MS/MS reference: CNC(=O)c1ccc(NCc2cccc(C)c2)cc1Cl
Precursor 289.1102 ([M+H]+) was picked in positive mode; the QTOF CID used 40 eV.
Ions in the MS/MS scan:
258.069 : 9 C15H13ClNO+
140.027 : 5 C7H7ClN+
105.071 : 100 C8H9+
103.055 : 5 C8H7+
79.055 : 5 C6H7+
77.040 : 5 C6H5+
